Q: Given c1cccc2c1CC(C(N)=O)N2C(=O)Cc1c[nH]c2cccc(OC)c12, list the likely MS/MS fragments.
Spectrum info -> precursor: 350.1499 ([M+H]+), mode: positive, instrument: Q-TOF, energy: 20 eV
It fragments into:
abundant (> 30 %):
118.066 [C8H8N+], 160.077 [C10H10NO+]
less abundant (5–30 %):
163.087 [C9H11N2O+], 188.071 [C11H10NO2+], 305.129 [C19H17N2O2+], 333.123 [C20H17N2O3+]
low abundance (≤ 5 %):
350.148
CCS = 181.7
